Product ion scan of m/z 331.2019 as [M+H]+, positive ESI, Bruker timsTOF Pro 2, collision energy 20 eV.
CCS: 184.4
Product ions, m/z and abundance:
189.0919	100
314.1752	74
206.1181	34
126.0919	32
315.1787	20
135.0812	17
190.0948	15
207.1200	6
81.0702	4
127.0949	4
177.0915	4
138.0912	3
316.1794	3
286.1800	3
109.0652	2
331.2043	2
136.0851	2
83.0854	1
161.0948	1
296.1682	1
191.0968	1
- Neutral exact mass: 330.1943
- What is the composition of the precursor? C19H27N2O3+
- Which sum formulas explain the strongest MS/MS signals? 314.1752 C19H24NO3+; 206.1181 C12H16NO2+; 189.0919 C12H13O2+; 135.0812 C9H11O+; 126.0919 C7H12NO+
- m/z 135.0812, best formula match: C9H11O+
- Neutral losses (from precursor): H3N (ammonia) to 314.1752
- State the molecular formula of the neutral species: C19H26N2O3
- Sum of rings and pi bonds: 8
- Functional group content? amide; benzene ring
- What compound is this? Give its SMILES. CCOc1ccc(CC(CNC(=O)C2CC=CCC2)C(N)=O)cc1
